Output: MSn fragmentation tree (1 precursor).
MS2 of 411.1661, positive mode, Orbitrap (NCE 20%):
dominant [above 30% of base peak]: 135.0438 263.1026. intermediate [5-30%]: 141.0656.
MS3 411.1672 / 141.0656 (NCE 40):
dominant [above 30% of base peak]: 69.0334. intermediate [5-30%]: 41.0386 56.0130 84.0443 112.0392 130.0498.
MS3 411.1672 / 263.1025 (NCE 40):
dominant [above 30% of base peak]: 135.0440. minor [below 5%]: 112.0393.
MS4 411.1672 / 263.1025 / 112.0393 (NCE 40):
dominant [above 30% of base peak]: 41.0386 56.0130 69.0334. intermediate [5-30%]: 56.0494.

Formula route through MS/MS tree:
C21H23N4O5+, minus C15H14N2O3 gives C6H9N2O2+
C21H23N4O5+, minus C8H8N2O gives C13H15N2O4+, minus C8H9NO2 gives C5H6NO2+
Question: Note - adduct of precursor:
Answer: [M+H]+
Question: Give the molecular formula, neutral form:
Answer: C21H22N4O5
Question: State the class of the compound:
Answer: Organic acids and derivatives > Carboxylic acids and derivatives > Amino acids, peptides, and analogues
Question: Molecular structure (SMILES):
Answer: O=C(CCCNC(=O)N1CC(=O)Nc2ccccc21)NCc1ccc2c(c1)OCO2
